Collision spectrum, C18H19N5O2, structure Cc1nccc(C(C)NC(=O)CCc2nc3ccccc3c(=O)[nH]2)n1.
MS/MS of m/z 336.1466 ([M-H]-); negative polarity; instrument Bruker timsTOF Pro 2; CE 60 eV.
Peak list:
strong (>30%): 171.056 [C10H7N2O-]
medium (5-30%): 116.037 [C7H4N2-] 145.041 [C8H5N2O-] 158.048 173.072 [C10H9N2O-]
weak (<5%): 144.033 169.041
CCS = 182.8
